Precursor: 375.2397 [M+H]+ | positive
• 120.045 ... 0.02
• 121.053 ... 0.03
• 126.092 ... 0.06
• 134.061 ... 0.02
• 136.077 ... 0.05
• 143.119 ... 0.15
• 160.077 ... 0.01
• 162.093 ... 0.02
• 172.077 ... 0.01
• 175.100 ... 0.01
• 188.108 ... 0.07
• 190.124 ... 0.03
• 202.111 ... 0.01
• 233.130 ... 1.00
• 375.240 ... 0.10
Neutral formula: C20H30N4O3. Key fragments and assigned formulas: 233.130 C13H17N2O2+, 188.108 C12H14NO+, 143.119 C7H15N2O+. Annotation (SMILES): COc1ccccc1N1CCC(CNC(=O)N2CCCC(CC(N)=O)C2)C1. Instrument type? Bruker timsTOF Pro 2. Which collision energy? 20/40/60 eV combined. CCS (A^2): 190.6.
